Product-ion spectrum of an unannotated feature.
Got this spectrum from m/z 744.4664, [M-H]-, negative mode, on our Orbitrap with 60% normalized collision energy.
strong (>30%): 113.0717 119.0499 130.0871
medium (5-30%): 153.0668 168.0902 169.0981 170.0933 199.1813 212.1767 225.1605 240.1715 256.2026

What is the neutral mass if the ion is [M-H]-? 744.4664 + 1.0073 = 745.4737 Da.
Formula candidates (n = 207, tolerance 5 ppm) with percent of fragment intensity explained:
C48H64N3O2P +0.1 ppm, 100%
C38H63N7O8 -0.2 ppm, 100%
C38H71N3O7S2 +0.4 ppm, 100%
Result: C38H63N7O8 (-0.2 ppm, RDBE 11). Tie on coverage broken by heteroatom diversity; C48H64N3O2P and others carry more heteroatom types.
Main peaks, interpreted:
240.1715 C12H22N3O2-, loss of C26H40N4O6
199.1813 C11H23N2O-, loss of C27H39N5O7
130.0871 C6H12NO2-, loss of C32H50N6O6
119.0499 C8H7O-, loss of C30H55N7O7
113.0717 C5H9N2O-, loss of C33H53N5O7
Spectrum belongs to Neuromedin N (C38H63N7O8); structure given as CCC(C)C(NC(=O)C(Cc1ccc(O)cc1)NC(=O)C1CCCN1C(=O)C(NC(=O)C(N)CCCCN)C(C)CC)C(=O)NC(CC(C)C)C(=O)O.
